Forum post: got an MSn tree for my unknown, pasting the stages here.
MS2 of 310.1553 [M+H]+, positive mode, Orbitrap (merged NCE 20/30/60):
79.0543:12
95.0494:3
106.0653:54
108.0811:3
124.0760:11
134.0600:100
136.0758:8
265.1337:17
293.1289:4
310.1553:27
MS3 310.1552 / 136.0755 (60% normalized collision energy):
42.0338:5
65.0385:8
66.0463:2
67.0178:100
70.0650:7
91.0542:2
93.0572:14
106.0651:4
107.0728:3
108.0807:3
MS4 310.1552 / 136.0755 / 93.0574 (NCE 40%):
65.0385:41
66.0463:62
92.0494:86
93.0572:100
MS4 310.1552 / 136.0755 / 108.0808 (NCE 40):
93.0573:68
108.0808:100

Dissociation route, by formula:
C18H20N3O2+, minus C10H10N2O gives C8H10NO+, minus C2H3O gives C6H7N+
C18H20N3O2+, minus C10H10N2O gives C8H10NO+, minus CO gives C7H10N+
{"formula": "C18H19N3O2", "smiles": "Cc1ccc(C(=O)N2Cc3ccccc3CC2C(N)=O)c(C)n1"}
